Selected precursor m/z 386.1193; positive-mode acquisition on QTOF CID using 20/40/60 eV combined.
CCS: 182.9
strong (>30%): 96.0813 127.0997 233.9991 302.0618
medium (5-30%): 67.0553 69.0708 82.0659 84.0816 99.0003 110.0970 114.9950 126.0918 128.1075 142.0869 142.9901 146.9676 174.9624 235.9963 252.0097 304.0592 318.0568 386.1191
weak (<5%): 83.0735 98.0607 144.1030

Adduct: [M+H]+
Neutral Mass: 385.1115
Precursor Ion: C18H25ClNO4S+
Fragments: 302.0618 C13H17ClNO3S+; 233.9991 C8H9ClNO3S+; 96.0813 C6H10N+
Formula: C18H24ClNO4S
Rdbe: 7
Groups: sulfonamide, benzene ring, aryl chloride
Smiles: O=S(=O)(c1cc(Cl)ccc1OCCC1CC1)N1CCOCC2(CC2)C1
